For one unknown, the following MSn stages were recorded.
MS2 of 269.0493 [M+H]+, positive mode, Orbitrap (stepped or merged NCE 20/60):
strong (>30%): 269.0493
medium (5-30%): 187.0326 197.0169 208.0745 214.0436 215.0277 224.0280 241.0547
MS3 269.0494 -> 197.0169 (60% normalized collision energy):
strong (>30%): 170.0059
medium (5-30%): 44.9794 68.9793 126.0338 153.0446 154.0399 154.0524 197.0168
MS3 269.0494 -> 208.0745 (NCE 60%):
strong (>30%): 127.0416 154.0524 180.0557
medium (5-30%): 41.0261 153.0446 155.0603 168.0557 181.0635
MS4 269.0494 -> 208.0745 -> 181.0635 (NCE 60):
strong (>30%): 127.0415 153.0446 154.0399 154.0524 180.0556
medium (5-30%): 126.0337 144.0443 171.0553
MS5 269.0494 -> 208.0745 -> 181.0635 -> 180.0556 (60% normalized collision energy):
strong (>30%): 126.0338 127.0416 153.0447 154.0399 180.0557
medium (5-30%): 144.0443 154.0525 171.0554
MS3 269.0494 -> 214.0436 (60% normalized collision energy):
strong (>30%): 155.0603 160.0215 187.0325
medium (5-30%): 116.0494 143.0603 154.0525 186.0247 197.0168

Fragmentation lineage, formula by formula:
C13H9N4OS+ -(C2HNO)-> C11H8N3S+
{"formula": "C13H8N4OS", "class": "Organoheterocyclic compounds > Benzothiazoles", "smiles": "O=C1Nc2ccc3ncsc3c2C1=Cc1cnc[nH]1"}
